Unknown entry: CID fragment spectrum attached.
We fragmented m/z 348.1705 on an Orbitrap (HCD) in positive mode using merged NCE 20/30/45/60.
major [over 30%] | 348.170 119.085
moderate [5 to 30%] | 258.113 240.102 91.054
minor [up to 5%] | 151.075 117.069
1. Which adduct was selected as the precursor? [M+H]+
2. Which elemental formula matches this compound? C21H21N3O2
3. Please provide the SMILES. Cc1ccc(C)c(Cn2cccc(C(=O)Nc3cccc(C)n3)c2=O)c1
